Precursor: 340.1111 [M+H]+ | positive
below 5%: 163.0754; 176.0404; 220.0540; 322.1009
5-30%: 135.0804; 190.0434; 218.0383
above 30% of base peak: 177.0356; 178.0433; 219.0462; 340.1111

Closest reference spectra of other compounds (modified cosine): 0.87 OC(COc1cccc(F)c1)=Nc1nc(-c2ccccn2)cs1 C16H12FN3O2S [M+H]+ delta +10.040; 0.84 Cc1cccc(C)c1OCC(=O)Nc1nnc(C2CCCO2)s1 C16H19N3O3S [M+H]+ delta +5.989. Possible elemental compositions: C18H17N3O2S (-1.0 ppm), C18H14F5N (-2.4 ppm), C14H20ClF2NO4 (-3.2 ppm); 36 CHNOPSFCl formulas within 5 ppm. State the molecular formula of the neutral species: C18H17N3O2S. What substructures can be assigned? amide; benzene ring; pyridine; thiazole. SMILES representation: Cc1ccc(OCC(=O)Nc2ncc(-c3ccccn3)s2)c(C)c1. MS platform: Orbitrap ID-X. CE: 20% (normalized).
